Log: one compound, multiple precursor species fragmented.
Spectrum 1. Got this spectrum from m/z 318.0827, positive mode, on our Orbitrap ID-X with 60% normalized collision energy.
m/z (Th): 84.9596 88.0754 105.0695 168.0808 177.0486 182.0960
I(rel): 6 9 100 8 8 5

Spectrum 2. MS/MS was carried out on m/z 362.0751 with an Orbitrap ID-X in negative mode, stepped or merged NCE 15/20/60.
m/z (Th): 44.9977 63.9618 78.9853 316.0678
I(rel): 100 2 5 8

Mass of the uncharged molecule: 317.0754 from 318.0827 as [M+H]+, 317.0769 from 362.0751 as [M+HCOO]-.
Formula: C13H19NO4S2
Fragments: from the [M+H]+ precursor, 105.0695 C8H9+
Smiles: Cc1cccc(CS(=O)(=O)N2CCC(S(C)(=O)=O)C2)c1
